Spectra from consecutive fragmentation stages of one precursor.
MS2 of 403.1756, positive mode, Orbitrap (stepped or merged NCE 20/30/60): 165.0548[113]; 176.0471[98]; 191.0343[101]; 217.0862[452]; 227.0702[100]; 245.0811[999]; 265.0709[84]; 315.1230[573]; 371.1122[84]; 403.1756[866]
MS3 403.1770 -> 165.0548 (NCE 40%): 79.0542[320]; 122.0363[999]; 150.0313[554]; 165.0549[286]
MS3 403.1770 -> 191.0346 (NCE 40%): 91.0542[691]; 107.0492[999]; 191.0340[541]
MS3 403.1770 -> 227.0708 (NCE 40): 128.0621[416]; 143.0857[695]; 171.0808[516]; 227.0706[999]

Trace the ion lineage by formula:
C22H27O7+ -(C12H20O3)-> C10H7O4+
C22H27O7+ -(C8H16O4)-> C14H11O3+
Adduct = [M+H]+
Formula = C22H26O7
Class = Phenylpropanoids and polyketides > Coumarins and derivatives > Furanocoumarins
Smiles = CC(C)C(=O)OC1c2cc3ccc(=O)oc3cc2OC1C(C)(C)OC(=O)C(C)C
